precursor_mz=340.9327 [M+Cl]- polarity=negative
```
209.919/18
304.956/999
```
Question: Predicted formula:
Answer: C10H8Cl2N2O3S
Question: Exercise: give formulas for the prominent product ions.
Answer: 304.956 C10H7Cl2N2O3S-
Question: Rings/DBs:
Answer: 7
Question: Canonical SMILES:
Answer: O=S(=O)(NCc1ccco1)c1cnc(Cl)c(Cl)c1
Question: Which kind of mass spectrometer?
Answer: Orbitrap ID-X
Question: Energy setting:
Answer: NCE 20%
